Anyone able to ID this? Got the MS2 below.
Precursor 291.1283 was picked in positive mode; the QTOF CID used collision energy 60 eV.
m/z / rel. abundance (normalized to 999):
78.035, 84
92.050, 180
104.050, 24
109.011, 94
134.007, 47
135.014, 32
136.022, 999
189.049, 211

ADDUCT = [M+H]+
NEUTRAL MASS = 290.1201
FORMULA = C14H18N4OS
GROUPS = amide; tertiary amine; pyridine; thiazole
SMILES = CN(C)CC(=O)NCCc1nc(-c2ccccn2)cs1
